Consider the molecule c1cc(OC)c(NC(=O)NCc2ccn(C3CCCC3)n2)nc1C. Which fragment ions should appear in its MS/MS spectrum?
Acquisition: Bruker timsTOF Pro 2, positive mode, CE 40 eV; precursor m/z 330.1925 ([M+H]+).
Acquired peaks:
**Intense (30-100%)** 165.066 149.108
**Moderate (5-30%)** 150.043 139.087 92.050 81.045
**Faint (0-5%)** 124.064 122.060
